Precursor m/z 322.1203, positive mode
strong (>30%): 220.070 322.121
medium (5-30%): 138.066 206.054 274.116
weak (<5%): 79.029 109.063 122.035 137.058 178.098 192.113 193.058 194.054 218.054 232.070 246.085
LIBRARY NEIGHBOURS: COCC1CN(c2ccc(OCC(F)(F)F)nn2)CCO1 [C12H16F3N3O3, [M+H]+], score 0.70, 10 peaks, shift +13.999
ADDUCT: [M+H]+
CANDIDATE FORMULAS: C13H18F3N3OS (+2.4 ppm), C13H21FNO5P (-3.5 ppm), C14H21ClFNO4 (-4.0 ppm), C18H15N3O3 (+5.2 ppm); 51 CHNOPSFCl formulas within 10 ppm
FORMULA: C13H18F3N3OS
FRAGMENTS: 274.116 C12H15F3N3O+, 232.070 C9H9F3N3O+, 220.070 C8H9F3N3O+, 206.054 C7H7F3N3O+, 138.066 C6H8N3O+
RDBE: 5
SMILES: CSCC1CCCN(c2ccc(OCC(F)(F)F)nn2)C1
INSTRUMENT: Bruker timsTOF Pro 2
COLLISION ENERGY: 20/40/60 eV combined
CCS: 169.1
